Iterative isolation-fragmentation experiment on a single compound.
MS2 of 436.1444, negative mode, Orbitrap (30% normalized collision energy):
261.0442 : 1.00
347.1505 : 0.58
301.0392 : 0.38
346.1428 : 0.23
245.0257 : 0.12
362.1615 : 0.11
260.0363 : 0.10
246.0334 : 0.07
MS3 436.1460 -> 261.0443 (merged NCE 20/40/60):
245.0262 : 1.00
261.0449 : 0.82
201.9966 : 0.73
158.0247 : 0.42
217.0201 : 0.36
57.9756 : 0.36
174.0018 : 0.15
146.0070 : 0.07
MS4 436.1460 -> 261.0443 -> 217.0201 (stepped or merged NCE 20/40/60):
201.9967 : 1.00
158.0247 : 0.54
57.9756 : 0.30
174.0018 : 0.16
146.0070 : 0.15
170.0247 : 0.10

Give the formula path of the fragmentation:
C22H22N5O3S- -(C11H13NO)-> C11H9N4O2S- -(C2H4O)-> C9H5N4OS-
adduct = [M-H]-
formula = C22H23N5O3S
smiles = COc1cccc2cc(-c3nnc(SCC(=O)Nc4ccccc4C(C)C)n3N)oc12
